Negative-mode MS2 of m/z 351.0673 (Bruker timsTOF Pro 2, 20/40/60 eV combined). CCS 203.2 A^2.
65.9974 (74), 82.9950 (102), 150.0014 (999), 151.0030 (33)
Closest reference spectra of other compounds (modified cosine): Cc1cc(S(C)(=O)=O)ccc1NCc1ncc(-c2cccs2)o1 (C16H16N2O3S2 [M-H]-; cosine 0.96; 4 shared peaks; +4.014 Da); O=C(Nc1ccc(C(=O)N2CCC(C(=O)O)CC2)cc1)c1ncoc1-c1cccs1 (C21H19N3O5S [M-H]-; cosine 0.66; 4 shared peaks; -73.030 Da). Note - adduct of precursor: [M-H]-. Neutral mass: 352.0742. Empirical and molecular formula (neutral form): C16H12N6O2S. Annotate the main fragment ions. 150.0014 C7H4NOS-; 82.9950 C4H3S-; 65.9974 C3NO-. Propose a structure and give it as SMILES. Cn1nnnc1-c1cccc(NC(=O)c2cc(-c3cccs3)on2)c1.
